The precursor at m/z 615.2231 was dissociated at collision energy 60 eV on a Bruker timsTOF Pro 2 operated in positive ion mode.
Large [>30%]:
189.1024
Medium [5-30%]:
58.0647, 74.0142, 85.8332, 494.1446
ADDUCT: [2M+Na]+
FORMULA: C17H16N2O3
SMILES: COc1ccc(-c2nnc(COc3cccc(C)c3)o2)cc1
